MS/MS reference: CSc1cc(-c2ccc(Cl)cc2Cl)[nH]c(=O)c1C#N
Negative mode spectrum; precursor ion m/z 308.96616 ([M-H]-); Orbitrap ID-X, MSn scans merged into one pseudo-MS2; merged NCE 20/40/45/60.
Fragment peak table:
{"MZ": [41.99802,81.97568,193.99431,196.99112,229.97085,232.96781,249.97017,264.93965,265.94732,281.95500,293.94203,308.96604],
 "I": [3.7,15.5,3.2,2.6,11.1,10.5,3.1,6.5,100.0,10.3,32.7,65.6],
 "assignment": ["CNO-","","","C11H2ClN2-","C11H3ClN2S-","C11H3Cl2N2-","","C11H3Cl2N2S-","C11H4Cl2N2S-","C12H6Cl2NOS-","C12H4Cl2N2OS-","C13H7Cl2N2OS-"]}
